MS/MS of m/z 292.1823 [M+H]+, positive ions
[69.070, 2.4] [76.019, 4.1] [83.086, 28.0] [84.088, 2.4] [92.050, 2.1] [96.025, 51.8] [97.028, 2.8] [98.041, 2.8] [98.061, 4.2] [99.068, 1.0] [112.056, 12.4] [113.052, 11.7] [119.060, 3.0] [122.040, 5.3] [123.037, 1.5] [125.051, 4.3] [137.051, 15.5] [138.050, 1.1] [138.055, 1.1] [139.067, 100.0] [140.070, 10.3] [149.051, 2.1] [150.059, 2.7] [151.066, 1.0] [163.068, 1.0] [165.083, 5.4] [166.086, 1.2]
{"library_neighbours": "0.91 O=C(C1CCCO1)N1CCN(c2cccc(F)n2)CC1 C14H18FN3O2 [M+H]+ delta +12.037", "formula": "C16H22FN3O", "fragments": "165.083 C9H10FN2+; 139.067 C7H8FN2+; 137.051 C7H6FN2+; 125.051 C6H6FN2+; 122.040 C7H5FN+; 113.052 C5H6FN2+; 96.025 C5H3FN+; 83.086 C6H11+", "smiles": "C=C(C)CC(C)C(=O)N1CCN(c2ccc(F)cn2)CC1", "instrument": "Bruker timsTOF Pro 2", "collision_energy": "60 eV", "ccs": "169.5"}
